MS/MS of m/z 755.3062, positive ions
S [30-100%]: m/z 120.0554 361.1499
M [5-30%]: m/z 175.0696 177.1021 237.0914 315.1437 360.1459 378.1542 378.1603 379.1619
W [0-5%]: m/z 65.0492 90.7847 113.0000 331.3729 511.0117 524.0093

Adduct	[2M+H]+
Formula	C20H19N5O3
Precursor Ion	C40H39N10O6+
Fragments	378.1542 C20H20N5O3+; 360.1459 C20H18N5O2+; 120.0554 C6H6N3+
Groups	amide; lactam; benzene ring; pyridine
Smiles	O=C(CCc1nc(-c2ccccn2)no1)Nc1ccc2c(c1)CCCC(=O)N2
Instrument	Bruker timsTOF Pro 2
Collision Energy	60 eV
Ccs	267.9
